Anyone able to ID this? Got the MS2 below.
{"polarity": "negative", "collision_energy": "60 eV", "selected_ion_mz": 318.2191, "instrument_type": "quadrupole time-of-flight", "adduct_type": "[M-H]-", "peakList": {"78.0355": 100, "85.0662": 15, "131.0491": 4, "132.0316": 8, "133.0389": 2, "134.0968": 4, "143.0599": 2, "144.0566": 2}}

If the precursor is [M-H]-, then M = 318.2191 + 1.0073 = 319.2264 Da.
Entry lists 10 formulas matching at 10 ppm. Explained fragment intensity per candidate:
C18H29N3O2 +1.3 ppm, 100%
C15H30FN3O3 -2.3 ppm, 88%
C11H26FN9O +6.1 ppm, 94%
C14H25N9 +9.7 ppm, 86%
Fragment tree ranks C18H29N3O2 first (+1.3 ppm, RDBE 6).
Annotated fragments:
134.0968 C9H12N-, loss of C9H16N2O2
132.0316 C7H4N2O-, loss of C11H24NO
85.0662 C5H9O-, loss of C13H19N3O
78.0355 C5H4N-, loss of C13H24N2O2
These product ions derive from CCC(NC(=O)N1CCCC1(CO)CC(C)C)c1ccncc1, molecular formula C18H29N3O2.
